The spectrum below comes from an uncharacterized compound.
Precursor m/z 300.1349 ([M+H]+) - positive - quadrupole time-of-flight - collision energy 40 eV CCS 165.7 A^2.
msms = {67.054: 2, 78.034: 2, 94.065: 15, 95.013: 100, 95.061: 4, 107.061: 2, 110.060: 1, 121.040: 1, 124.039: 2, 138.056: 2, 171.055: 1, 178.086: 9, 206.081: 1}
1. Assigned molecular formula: C16H17N3O3
2. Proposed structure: O=C(Nc1ccccn1)C1CCCN(C(=O)c2ccco2)C1
